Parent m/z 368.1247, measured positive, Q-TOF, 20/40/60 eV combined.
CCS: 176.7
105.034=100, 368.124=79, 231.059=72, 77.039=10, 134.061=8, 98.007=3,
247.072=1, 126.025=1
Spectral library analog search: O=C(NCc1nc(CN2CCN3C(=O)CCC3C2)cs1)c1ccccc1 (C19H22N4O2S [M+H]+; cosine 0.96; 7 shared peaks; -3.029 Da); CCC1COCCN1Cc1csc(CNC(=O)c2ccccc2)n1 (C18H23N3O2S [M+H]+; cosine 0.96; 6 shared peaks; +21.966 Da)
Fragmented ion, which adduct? [M+H]+
Monoisotopic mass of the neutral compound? 367.1166
MolecularFormula: C17H19F2N3O2S
Write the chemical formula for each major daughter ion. 231.059 C12H11N2OS+; 77.039 C3H6FO+
Substructure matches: amide; tertiary amine; benzene ring; morpholine; thiazole
Q: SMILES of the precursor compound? O=C(NCc1nc(CN2CCOC(C(F)F)C2)cs1)c1ccccc1
